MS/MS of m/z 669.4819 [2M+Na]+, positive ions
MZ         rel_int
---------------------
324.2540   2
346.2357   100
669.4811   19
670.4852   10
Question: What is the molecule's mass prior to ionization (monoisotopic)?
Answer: 323.2460
Question: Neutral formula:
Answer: C19H33NO3
Question: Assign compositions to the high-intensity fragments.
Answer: 346.2357 C19H33NNaO3+
Question: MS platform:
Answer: Bruker timsTOF Pro 2
Question: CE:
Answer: 20 eV
Question: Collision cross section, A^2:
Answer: 276.8
